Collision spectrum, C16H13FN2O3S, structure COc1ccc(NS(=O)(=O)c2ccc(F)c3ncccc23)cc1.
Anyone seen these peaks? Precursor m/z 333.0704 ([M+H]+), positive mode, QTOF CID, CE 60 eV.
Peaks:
147.0486 999
108.0449 394
127.0423 379
122.0606 133
95.0496 98
80.0496 92
120.0375 48
146.0404 31
179.0198 28
100.0309 27
